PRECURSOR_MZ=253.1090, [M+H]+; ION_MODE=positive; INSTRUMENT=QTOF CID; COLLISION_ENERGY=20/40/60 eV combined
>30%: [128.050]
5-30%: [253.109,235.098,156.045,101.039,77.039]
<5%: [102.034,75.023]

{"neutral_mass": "252.1011", "formula": "C14H12N4O", "fragments": "235.098 C14H11N4+; 156.045 C10H6NO+; 128.050 C9H6N+; 77.039 C6H5+", "rdbe": "11", "smiles": "Cn1ccc(NC(=O)c2ccc3ccccc3n2)n1"}
